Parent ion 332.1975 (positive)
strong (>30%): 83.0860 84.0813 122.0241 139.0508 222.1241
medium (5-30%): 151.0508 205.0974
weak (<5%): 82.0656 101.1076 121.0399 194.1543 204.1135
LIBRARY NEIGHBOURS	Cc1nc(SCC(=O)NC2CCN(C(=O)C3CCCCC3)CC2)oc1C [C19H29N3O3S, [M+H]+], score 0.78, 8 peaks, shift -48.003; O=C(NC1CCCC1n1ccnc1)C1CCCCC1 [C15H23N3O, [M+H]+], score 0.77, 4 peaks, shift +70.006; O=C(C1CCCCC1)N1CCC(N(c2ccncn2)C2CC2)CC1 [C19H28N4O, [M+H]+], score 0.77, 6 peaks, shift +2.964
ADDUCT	[M+H]+
NEUTRAL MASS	331.1896
CANDIDATE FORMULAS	C18H25N3O3 (+1.9 ppm), C14H29F3NO2P (+4.3 ppm), C13H25F4N3O2 (+5.8 ppm), C16H24F3N3O (+9.3 ppm); 23 CHNOPSFCl formulas within 10 ppm
FORMULA	C18H25N3O3
SMILES	O=C(NC1CCN(C(=O)C2CCCCC2)CC1)c1cccnc1O
NAME	N-(1-cyclohexanecarbonylpiperidin-4-yl)-2-hydroxypyridine-3-carboxamide
INSTRUMENT	Bruker timsTOF Pro 2
COLLISION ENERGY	40 eV
CCS	182.4
